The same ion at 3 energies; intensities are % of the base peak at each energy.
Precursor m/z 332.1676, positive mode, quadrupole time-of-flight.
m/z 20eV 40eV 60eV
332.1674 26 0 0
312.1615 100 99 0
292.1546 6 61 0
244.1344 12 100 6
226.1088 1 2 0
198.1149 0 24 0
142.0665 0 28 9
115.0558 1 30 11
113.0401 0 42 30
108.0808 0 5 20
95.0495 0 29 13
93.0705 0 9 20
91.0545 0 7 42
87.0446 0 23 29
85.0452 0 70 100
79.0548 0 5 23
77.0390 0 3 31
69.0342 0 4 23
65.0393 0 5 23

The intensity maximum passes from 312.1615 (C16H23FNO4+) at low energy to 85.0452 (C5H6F+) at high energy.
1. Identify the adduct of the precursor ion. [M+H]+
2. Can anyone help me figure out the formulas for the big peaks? 312.1615 C16H23FNO4+; 292.1546 C16H22NO4+; 142.0665 C7H9FNO+; 115.0558 C6H8FO+; 113.0401 C6H6FO+; 108.0808 C7H10N+; 95.0495 C6H7O+; 91.0545 C7H7+
3. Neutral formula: C16H23F2NO4
4. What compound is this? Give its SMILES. CC(F)(F)C1(C(=O)N2CCC(C3CCC(C(=O)O)O3)CC2)CC1
